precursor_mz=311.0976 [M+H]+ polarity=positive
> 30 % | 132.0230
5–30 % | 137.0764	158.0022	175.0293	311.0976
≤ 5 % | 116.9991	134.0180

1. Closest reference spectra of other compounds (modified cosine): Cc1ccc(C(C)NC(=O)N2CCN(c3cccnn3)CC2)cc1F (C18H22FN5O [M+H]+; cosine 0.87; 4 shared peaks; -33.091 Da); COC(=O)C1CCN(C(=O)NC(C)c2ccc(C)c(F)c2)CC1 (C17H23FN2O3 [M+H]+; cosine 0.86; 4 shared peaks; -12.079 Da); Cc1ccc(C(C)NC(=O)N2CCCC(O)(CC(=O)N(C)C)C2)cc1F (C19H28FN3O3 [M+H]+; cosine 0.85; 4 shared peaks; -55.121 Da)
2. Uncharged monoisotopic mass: 310.0900
3. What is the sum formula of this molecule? C13H15FN4O2S
4. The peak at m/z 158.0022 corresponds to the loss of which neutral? C9H12FN
5. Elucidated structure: COc1nnc(NC(=O)NC(C)(C)c2cccc(F)c2)s1
6. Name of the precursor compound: 1-[2-(3-fluorophenyl)propan-2-yl]-3-(5-methoxy-1,3,4-thiadiazol-2-yl)urea
7. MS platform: Bruker timsTOF Pro 2
8. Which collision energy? 20 eV
9. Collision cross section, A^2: 168.8
